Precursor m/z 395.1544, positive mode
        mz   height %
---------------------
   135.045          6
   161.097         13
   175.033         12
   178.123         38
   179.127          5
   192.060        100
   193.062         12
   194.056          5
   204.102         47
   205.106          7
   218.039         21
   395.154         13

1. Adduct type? [M+H]+
2. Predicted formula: C21H22N4O2S
3. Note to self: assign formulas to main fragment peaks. 204.102 C12H14NO2+; 192.060 C9H10N3S+; 178.123 C11H16NO+
4. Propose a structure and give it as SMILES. COc1ccc(C2CCCN2C(=O)NCc2nnc(-c3ccccc3)s2)cc1
5. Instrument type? Bruker timsTOF Pro 2
6. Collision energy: 20 eV
7. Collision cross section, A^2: 198.1
